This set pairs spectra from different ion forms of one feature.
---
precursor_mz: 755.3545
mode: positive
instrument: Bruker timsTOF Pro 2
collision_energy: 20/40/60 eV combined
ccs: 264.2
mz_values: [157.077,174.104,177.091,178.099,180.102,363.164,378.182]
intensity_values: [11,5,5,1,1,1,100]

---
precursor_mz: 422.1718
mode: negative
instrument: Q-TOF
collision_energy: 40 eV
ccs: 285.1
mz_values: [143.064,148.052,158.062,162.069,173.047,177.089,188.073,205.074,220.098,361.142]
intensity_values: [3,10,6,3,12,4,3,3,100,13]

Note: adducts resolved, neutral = 377.1736 from 755.3545 as [2M+H]+; 377.1736 from 422.1718 as [M+HCOO]-.
- So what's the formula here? C22H23N3O3
- Assign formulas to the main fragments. from the [2M+H]+ precursor, 378.182 C22H24N3O3+, 177.091 C11H13O2+, 174.104 C10H12N3+, 157.077 C10H9N2+
- Proper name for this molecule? 2-(2,5-dimethoxyphenyl)-N-[(5-phenyl-1H-imidazol-2-yl)methyl]cyclopropane-1-carboxamide
- SMILES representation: COc1ccc(OC)c(C2CC2C(=O)NCc2ncc(-c3ccccc3)[nH]2)c1
